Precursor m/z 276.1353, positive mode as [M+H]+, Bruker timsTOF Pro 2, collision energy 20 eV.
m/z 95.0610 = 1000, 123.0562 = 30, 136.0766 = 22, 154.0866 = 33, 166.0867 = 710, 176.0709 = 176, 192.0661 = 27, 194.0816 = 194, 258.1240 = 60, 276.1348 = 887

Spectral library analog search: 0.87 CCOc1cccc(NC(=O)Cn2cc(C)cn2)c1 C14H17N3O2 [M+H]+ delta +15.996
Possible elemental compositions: C11H18FN3O4 (-0.4 ppm), C6H19ClFN7O2 (+2.7 ppm), C14H17N3O3 (+3.8 ppm), C12H19F2N3S (+4.5 ppm), C10H21F3NO2P (+6.6 ppm); 17 CHNOPSFCl formulas within 10 ppm
Empirical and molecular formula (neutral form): C14H17N3O3
Q: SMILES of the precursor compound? c1(C)cnn(CC(=O)Nc2cc(OC)cc(OC)c2)c1
